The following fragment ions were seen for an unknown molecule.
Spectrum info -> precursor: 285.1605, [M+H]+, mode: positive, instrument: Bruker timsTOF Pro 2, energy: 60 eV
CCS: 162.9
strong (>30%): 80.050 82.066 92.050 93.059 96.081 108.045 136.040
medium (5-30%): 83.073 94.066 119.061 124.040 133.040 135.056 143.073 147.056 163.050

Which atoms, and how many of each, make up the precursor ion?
C17H21N2O2+
If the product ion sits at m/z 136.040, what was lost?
C10H15N
Composition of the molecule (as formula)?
C17H20N2O2
Structure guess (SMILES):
CC12CN(Cc3ncccc3C(=O)O)CC1C1C=CC2C1
